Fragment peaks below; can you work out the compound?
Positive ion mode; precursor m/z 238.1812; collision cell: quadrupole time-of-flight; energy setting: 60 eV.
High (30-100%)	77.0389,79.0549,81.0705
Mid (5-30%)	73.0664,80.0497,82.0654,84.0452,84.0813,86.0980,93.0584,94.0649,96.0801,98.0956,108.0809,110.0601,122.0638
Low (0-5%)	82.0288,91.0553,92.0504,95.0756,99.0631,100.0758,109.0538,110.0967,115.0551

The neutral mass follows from [M+H-H2O]+ as 238.1812 + 17.0033 = 255.1845 Da.
Even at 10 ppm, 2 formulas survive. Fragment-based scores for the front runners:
C14H25NO3 +4.1 ppm, 85%
Top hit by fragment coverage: C14H25NO3 [+4.1 ppm, RDBE 3]
Going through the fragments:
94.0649 C6H8N+, loss of C8H16O2
84.0452 C4H6NO+, loss of C10H18O
81.0705 C6H9+, loss of C8H15NO2
79.0549 C6H7+, loss of C8H17NO2
77.0389 C6H5+, loss of C8H19NO2
Portions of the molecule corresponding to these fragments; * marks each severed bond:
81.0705 *CC(*)(C)C1CC1
79.0549 *CC(*)(C)C1CC1
Best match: CC1(C)CN(C(=O)CC(C)(O)C2CC2)CCCO1 [C14H25NO3]
